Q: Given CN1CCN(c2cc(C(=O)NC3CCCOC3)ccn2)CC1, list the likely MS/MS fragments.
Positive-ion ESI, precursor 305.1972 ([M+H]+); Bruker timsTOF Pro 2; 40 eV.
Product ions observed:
w (<5%): [119.0614 [C7H7N2+]; 120.0689 [C7H8N2+]; 121.0767 [C7H9N2+]; 149.0719 [C8H9N2O+]; 218.1295 [C12H16N3O+]; 220.1450 [C12H18N3O+]; 246.1243 [C13H16N3O2+]]
m (5-30%): [147.0560 [C8H7N2O+]; 190.0984 [C10H12N3O+]; 274.1561 [C15H20N3O2+]]
s (>30%): [164.0824 [C8H10N3O+]; 248.1404 [C13H18N3O2+]]
